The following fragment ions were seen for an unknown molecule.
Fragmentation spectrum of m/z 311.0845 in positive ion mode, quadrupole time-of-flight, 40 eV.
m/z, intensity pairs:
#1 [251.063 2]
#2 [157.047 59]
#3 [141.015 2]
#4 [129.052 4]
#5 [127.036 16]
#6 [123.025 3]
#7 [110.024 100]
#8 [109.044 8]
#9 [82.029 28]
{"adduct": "[M+H]+", "formula": "C14H12F2N2O4", "smiles": "N(C(=O)c1cc(C)no1)C(C(=O)OC)c1cc(F)ccc1F"}
